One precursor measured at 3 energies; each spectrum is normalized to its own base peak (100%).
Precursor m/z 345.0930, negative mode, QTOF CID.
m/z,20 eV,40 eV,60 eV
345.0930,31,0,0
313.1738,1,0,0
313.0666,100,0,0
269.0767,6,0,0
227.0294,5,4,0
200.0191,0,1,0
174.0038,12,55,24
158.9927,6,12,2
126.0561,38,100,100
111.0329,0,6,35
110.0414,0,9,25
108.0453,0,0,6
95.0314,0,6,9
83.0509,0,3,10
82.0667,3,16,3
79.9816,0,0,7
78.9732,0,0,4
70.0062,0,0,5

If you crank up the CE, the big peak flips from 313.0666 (C13H14FN2O4S-) to 126.0561 (C6H8NO2-).
{"adduct": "[M-H]-", "fragments": "313.0666 C13H14FN2O4S-, 174.0038 C6H5FNO2S-, 158.9927 C6H4FO2S-, 126.0561 C6H8NO2-, 111.0329 C5H5NO2-, 83.0509 C5H7O-, 82.0667 C5H8N-", "formula": "C14H19FN2O5S", "smiles": "COC(=O)C(C)(C)NC(=O)CCNS(=O)(=O)c1ccc(F)cc1"}
